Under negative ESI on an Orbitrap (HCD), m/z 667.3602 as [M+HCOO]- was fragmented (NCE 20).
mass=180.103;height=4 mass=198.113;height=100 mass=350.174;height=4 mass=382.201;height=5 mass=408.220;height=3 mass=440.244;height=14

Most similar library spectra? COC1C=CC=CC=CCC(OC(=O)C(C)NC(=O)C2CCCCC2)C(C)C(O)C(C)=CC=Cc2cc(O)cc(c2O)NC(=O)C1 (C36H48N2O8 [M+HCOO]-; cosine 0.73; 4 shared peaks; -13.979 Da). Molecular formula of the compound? C36H50N2O7. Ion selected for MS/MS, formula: C37H51N2O9-. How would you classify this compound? Phenylpropanoids and polyketides / Macrolactams. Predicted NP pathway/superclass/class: Polyketides > Macrolides > Ansa macrolides. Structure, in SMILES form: COC1C=CC=CC=CCC(OC(=O)C(C)NC(=O)C2CCCCC2)C(C)C(O)C(C)=CCCc2cc(O)cc(c2)NC(=O)C1. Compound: Trienomycin A. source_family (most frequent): Streptomycetaceae.
